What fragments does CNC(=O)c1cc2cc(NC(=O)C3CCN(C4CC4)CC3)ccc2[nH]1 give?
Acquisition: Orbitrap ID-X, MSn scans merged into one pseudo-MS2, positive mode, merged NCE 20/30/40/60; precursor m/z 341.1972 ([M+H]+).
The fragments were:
41.039:59 55.054:83 82.065:48 94.065:41 96.081:46 124.112:132 152.107:999 341.197:56
